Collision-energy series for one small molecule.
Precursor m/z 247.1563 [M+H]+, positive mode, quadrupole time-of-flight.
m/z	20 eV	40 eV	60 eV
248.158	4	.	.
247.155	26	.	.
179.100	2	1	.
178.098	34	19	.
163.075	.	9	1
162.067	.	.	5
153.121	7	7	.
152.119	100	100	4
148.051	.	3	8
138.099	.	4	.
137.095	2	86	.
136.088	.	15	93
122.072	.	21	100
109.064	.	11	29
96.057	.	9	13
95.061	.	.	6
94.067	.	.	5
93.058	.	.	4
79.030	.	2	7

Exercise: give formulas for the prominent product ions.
178.098 C9H12N3O+, 152.119 C8H14N3+, 136.088 C7H10N3+, 96.057 C4H6N3+
Based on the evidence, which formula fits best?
C13H18N4O
Structure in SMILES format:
CC(C)(C)c1ccc(NC(=O)NCC#CC)nn1
